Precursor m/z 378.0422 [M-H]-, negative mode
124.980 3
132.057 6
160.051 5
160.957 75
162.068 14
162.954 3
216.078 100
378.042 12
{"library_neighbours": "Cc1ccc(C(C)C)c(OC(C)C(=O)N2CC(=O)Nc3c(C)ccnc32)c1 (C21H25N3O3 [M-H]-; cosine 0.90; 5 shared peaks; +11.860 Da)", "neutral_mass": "379.0490", "formula": "C17H15Cl2N3O3", "fragments": "216.078 C11H10N3O2-; 162.068 C8H8N3O-; 160.957 C6H3Cl2O-", "smiles": "Cc1ccnc2c1NC(=O)CN2C(=O)C(C)Oc1cccc(Cl)c1Cl", "instrument": "Bruker timsTOF Pro 2", "collision_energy": "20/40/60 eV combined", "ccs": "185.2"}
